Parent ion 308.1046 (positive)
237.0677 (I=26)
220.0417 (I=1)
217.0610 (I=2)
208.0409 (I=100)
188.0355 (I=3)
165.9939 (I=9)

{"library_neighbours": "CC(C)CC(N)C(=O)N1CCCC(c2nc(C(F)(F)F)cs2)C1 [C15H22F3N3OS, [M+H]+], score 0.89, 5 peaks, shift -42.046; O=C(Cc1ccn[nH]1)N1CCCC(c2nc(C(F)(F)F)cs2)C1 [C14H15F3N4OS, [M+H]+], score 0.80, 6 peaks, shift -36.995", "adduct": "[M+H]+", "formula": "C12H16F3N3OS", "fragments": "237.0677 C9H12F3N2S+, 208.0409 C8H9F3NS+, 165.9939 C5H3F3NS+", "smiles": "FC(F)(F)c1csc(C2CCCN(C(=O)C(C)N)C2)n1", "name": "2-amino-1-{3-[4-(trifluoromethyl)-1,3-thiazol-2-yl]piperidin-1-yl}propan-1-one", "instrument": "Bruker timsTOF Pro 2", "collision_energy": "40 eV", "ccs": "159.7"}
